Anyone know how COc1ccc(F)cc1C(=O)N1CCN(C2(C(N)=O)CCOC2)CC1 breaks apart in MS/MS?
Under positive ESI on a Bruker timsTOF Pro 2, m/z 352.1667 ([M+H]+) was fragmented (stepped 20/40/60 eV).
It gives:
# INTENSE
352.167, 307.146, 153.035
# MODERATE
110.017, 95.030
# FAINT
138.012, 97.046
